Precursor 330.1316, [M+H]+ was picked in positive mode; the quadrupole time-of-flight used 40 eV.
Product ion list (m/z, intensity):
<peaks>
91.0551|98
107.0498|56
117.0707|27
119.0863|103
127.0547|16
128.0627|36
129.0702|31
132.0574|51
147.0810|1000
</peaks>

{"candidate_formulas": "C16H18F3NO3 (+1.4 ppm), C22H19NS (+1.5 ppm), C11H21F2N3O4S (+6.8 ppm), C10H21ClFN5O4 (-6.9 ppm); 50 CHNOPSFCl formulas within 10 ppm", "formula": "C16H18F3NO3", "fragments": "132.0574 C9H8O+, 129.0702 C10H9+", "smiles": "O=C(O)C1CN(CCc2ccc3c(c2)CCO3)CC1C(F)(F)F", "name": "(3S,4S)-1-[2-(2,3-dihydro-1-benzofuran-5-yl)ethyl]-4-(trifluoromethyl)pyrrolidine-3-carboxylic acid"}
